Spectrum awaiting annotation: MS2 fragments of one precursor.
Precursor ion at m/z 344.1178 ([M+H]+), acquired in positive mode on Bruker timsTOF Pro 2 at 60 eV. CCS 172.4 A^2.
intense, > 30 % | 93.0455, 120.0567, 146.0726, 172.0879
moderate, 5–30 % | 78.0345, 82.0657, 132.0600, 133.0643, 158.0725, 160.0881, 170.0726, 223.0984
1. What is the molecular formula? C16H17N5O2S
2. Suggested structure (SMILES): O=S(=O)(c1ccccn1)N1CCCC(c2nnc3ccccn23)C1
